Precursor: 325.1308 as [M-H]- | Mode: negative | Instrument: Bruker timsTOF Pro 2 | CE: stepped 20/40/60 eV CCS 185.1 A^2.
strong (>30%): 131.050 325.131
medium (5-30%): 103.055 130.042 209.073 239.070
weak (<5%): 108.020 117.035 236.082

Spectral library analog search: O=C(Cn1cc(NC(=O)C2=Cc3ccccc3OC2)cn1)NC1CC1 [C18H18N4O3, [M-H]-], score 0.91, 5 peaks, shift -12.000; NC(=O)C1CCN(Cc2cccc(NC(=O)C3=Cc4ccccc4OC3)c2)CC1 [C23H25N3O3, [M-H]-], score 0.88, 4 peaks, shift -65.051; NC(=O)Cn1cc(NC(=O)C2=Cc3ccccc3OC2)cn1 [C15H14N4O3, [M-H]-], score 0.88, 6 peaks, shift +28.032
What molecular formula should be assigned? C17H18N4O3
Suggested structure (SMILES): CN(C)C(=O)Cn1cc(NC(=O)C2=Cc3ccccc3OC2)cn1
